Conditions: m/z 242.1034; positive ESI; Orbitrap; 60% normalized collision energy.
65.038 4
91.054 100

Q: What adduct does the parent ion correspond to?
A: [M+H]+
Q: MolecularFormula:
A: C12H11N5O
Q: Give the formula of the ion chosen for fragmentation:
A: C12H12N5O+
Q: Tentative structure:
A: Nc1nc(OCc2ccccc2)c2[nH]cnc2n1
Q: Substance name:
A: o6-benzylguanine
